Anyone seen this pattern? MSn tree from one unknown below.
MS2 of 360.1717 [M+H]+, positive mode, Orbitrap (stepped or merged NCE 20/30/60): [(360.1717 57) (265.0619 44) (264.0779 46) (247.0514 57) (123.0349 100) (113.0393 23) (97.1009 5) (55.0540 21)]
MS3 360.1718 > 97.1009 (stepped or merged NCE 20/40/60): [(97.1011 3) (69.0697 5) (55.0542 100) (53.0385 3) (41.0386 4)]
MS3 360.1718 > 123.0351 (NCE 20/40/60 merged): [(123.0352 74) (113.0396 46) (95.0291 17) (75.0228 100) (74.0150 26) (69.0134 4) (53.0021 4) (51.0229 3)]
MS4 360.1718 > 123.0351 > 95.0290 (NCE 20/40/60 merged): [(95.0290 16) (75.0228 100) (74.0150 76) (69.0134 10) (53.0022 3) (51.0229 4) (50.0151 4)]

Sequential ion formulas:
C19H23FN3O3+ -(C12H10FN3O3)-> C7H13+
1. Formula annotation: C19H22FN3O3
2. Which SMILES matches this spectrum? COc1cc(=O)n(-c2ccc(F)cc2)nc1C(=O)NC1CCCCCC1
